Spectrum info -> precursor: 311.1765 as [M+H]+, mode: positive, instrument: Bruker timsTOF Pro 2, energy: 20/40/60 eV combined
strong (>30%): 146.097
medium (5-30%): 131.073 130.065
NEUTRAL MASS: 310.1681
FORMULA: C19H22N2O2
GROUPS: amide; aniline nitrogen; benzene ring
SMILES: CCOc1ccccc1NC(=O)CN1CCc2c(C)cccc21
